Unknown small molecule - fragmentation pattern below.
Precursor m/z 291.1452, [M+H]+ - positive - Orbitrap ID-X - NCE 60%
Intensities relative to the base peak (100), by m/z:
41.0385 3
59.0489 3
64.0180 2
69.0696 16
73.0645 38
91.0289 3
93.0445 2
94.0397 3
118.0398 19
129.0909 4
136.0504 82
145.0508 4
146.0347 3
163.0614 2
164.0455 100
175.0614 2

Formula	C14H18N4O3
Smiles	COC(=O)C(C)(C)CCNC(=O)c1ccnc2nc[nH]c12
